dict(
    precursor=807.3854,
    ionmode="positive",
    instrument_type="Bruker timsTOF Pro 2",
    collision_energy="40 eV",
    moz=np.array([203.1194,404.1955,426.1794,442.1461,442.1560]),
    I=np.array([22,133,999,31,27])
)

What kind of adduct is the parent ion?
[2M+H]+
What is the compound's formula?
C24H25N3O3
SMILES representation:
O=C1CCCN1c1ccc(CC(=O)N2CCCCC2c2nc3ccccc3o2)cc1
